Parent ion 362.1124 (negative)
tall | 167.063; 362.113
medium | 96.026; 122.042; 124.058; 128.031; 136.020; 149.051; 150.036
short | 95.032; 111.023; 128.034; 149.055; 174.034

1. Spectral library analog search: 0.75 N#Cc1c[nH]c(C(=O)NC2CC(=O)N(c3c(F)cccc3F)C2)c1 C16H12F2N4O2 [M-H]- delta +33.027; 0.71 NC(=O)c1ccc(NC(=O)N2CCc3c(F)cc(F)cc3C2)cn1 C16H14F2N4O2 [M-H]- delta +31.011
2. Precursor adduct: [M-H]-
3. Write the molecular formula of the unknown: C18H16F3N3O2
4. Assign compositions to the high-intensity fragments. 167.063 C8H8FN2O-, 136.020 C7H3FNO-, 96.026 C5H3FN-
5. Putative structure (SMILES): O=C(CCc1cncc(F)c1)NC1CC(=O)N(c2c(F)cccc2F)C1
6. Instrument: Bruker timsTOF Pro 2
7. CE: stepped 20/40/60 eV
8. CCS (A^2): 186.4
